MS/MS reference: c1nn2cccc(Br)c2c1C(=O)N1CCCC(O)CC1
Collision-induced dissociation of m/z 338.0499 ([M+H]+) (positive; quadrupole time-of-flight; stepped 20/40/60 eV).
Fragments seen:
s (>30%): 222.9507 [C8H4BrN2O+]
m (5-30%): 116.0372 [C7H4N2+]; 194.9558 [C7H4BrN2+]; 338.0498 [C14H17BrN3O2+]
w (<5%): 98.0967 [C6H12N+]; 144.0318 [C8H4N2O+]
CCS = 163.6
